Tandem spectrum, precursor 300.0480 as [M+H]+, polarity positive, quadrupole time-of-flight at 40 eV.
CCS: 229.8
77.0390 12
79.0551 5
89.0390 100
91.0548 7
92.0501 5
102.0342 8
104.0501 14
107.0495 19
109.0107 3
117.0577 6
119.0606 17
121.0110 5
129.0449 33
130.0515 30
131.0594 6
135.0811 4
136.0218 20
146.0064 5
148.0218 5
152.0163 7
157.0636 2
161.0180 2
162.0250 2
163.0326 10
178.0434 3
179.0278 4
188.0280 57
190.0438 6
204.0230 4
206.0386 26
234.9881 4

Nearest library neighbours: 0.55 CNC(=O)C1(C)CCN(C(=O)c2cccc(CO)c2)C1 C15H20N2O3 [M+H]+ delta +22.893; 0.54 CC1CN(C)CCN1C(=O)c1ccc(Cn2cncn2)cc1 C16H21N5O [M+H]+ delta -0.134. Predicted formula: C11H13N3O3S2. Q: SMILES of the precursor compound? CCOCc1cccc(S(=O)(=O)Nc2nncs2)c1. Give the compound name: 3-(ethoxymethyl)-N-(1,3,4-thiadiazol-2-yl)benzene-1-sulfonamide.
